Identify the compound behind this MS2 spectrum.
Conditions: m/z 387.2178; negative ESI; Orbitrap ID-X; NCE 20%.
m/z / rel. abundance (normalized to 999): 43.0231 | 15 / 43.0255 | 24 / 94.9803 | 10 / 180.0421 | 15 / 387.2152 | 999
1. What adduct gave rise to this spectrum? [M-H]-
2. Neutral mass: 388.2250
3. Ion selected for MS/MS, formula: C23H31O5-
4. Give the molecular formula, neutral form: C23H32O5
5. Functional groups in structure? aldehyde; phenol; alcohol; benzene ring
6. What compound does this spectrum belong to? Myrothecisin D
7. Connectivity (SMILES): CC1CCC2C(=CCC(O)C2(C)C)C1(C)Cc1c(O)cc(CO)c(C=O)c1O
